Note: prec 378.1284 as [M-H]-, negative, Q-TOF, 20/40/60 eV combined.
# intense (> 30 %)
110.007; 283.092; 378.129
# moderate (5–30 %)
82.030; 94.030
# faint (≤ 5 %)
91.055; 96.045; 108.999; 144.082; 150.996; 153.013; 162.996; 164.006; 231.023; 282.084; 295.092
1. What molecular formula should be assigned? C21H21N3O2S
2. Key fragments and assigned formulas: 295.092 C17H15N2OS-; 283.092 C16H15N2OS-; 164.006 C7H4N2OS-; 110.007 C5H4NS-; 94.030 C5H4NO-; 82.030 C4H4NO-
3. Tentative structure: Cc1cc(CSc2ncccc2C(=O)NC2CCCc3ccccc32)no1
